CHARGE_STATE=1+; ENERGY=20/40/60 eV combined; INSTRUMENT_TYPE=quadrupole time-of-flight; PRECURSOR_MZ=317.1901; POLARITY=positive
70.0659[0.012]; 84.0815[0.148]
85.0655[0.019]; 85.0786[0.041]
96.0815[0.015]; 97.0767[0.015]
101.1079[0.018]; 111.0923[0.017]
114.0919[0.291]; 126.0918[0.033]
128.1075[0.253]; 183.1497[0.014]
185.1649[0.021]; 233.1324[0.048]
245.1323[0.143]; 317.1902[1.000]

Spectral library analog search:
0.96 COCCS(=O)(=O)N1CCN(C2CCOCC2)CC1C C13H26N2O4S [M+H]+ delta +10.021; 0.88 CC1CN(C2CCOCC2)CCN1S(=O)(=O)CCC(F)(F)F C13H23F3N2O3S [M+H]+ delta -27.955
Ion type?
[M+H]+
Neutral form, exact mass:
316.1821
Molecular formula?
C15H28N2O3S
Note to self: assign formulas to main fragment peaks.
128.1075 C7H14NO+, 114.0919 C6H12NO+, 84.0815 C5H10N+
Connectivity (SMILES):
CC1CN(C2CCOCC2)CCN1S(=O)(=O)CCC1CC1
